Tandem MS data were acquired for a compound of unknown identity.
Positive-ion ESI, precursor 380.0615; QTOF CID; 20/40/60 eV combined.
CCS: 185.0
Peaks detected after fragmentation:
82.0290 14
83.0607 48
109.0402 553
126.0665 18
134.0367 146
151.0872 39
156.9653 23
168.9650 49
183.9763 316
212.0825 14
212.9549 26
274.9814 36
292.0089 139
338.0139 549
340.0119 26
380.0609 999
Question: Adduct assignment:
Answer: [M+H]+
Question: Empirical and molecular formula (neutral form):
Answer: C16H18BrN3O3
Question: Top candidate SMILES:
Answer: Cc1c(C(=O)NC(C(=O)O)c2ccccc2Br)cnn1C(C)C
